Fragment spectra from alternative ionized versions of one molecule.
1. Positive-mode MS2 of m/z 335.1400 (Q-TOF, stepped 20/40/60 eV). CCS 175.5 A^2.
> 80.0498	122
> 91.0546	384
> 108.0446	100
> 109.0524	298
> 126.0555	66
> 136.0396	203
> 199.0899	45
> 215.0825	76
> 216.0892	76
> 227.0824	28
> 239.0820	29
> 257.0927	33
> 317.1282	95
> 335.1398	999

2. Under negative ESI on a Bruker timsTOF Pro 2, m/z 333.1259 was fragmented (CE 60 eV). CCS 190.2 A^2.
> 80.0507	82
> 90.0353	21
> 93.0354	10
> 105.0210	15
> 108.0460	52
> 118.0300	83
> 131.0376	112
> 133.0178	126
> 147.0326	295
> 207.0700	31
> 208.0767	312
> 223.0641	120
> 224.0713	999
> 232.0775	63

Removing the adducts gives 334.1327 from 335.1400 as [M+H]+; 334.1332 from 333.1259 as [M-H]-.
formula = C20H18N2O3
fragments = from the [M-H]- precursor, 224.0713 C14H10NO2-; 223.0641 C14H9NO2-; 208.0767 C14H10NO-; 147.0326 C8H5NO2-; 133.0178 C7H3NO2-
smiles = Cn1ccc(C(=O)Nc2cc(Cc3ccccc3)ccc2O)cc1=O
